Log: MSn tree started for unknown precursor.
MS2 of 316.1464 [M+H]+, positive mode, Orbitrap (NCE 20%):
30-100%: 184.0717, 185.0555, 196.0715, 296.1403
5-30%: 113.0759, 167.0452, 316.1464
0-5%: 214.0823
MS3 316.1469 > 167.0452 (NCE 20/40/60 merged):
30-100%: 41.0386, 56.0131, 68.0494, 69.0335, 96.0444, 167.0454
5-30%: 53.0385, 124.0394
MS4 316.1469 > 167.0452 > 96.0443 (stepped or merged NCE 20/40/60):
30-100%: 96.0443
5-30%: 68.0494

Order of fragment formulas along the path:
C14H20F2N3O3+ -(C7H13F2N)-> C7H7N2O3+ -(C2HNO2)-> C5H6NO+
formula	C14H19F2N3O3
smiles	FC1(F)CCCCC1CNC(=O)N1CC2C(=O)NC(=O)C2C1
